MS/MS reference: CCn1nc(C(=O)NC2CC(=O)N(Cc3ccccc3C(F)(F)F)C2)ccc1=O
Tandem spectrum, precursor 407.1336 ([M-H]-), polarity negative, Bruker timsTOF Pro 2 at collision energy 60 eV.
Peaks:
moderate (5-30%)	65.9981	91.0197	95.0265	123.0588	145.0282	148.0495	162.0385
major (above 30% of base peak)	120.0567
CCS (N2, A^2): 203.9
